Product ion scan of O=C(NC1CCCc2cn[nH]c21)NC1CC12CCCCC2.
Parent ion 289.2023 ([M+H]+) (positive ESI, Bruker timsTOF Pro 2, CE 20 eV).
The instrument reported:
[109.102   50 <C8H13+>, 121.076   999 <C7H9N2+>, 126.128   929 <C8H16N+>, 138.103   213 <C7H12N3+>, 142.123   82, 152.082   139 <C7H10N3O+>, 164.082   53 <C8H10N3O+>, 289.203   155 <C16H25N4O+>]
CCS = 172.3
